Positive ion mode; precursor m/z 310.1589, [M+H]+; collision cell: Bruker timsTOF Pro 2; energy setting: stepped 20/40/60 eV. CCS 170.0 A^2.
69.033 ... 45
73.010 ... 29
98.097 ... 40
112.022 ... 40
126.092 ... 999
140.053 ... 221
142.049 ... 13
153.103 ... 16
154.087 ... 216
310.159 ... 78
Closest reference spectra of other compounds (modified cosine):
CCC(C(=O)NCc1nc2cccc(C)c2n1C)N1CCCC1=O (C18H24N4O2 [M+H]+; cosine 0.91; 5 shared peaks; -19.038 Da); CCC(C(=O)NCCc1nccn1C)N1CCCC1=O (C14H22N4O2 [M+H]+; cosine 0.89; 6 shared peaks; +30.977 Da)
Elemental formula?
C15H23N3O2S
Give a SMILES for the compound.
CCC(NC(=O)C(CC)N1CCCC1=O)c1ncc(C)s1
